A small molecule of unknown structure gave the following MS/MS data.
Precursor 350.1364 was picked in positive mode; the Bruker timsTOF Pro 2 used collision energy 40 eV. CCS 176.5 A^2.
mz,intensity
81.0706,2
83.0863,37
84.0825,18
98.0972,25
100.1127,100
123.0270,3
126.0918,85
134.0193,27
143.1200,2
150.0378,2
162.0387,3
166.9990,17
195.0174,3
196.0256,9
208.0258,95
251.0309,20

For [M+H]+ the neutral molecule weighs 350.1364 - 1.0073 = 349.1291.
Of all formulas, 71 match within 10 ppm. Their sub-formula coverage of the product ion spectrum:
C17H15N7O2 +1.1 ppm, 68%
C9H16F5N7O2 +1.6 ppm, 74%
C13H20FN3O7 +1.7 ppm, 74%
C11H22F3N3O4S +2.3 ppm, 75%
C17H23N3OS2 +2.5 ppm, 81%
Record: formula C17H23N3OS2; mass accuracy +2.5 ppm; RDBE 8; chosen by fragment support.
Product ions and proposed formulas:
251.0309 C11H11N2OS2+, loss of C6H13N
208.0258 C10H10NS2+, loss of C7H14N2O
196.0256 C9H10NS2+, loss of C8H14N2O
126.0918 C7H12NO+, loss of C10H12N2S2
100.1127 C6H14N+, loss of C11H10N2OS2
98.0972 C6H12N+, loss of C11H12N2OS2
84.0825 C5H10N+, loss of C12H14N2OS2; tetrahydropyridinium (piperidine type)
83.0863 C6H11+, loss of C11H13N3OS2
Likely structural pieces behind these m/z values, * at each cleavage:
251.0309 *C(=O)NCCc1ccc(-c2csc(C)n2)s1
208.0258 *CCc1ccc(-c2csc(C)n2)s1
196.0256 *Cc1ccc(-c2csc(C)n2)s1
126.0918 *C(=O)N1CCCC(C)C1
Identified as Cc1nc(-c2ccc(CCNC(=O)N3CCCC(C)C3)s2)cs1 (molecular formula C17H23N3OS2).
